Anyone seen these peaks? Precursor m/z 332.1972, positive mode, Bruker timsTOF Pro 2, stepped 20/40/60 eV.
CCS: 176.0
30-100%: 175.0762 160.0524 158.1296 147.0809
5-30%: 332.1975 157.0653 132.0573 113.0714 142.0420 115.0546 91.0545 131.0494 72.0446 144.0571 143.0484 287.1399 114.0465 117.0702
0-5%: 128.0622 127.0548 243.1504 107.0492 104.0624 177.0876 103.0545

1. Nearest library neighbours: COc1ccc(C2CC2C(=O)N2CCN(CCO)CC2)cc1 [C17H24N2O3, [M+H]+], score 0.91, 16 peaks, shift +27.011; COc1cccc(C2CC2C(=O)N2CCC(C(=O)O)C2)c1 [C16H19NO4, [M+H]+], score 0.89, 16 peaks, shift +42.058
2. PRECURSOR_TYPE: [M+H]+
3. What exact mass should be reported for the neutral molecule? 331.1896
4. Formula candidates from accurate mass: C9H27FN7O3P (+0.7 ppm), C18H25N3O3 (+1.0 ppm), C16H30NO4P (-4.0 ppm), C15H29N3O3S (-9.2 ppm); 24 CHNOPSFCl formulas within 10 ppm
5. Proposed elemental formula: C18H25N3O3
6. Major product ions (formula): 175.0762 C11H11O2+, 158.1296 C7H16N3O+, 147.0809 C10H11O+
7. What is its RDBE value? 8
8. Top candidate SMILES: COc1ccc(C2CC2C(=O)N2CCN(C(=O)N(C)C)CC2)cc1
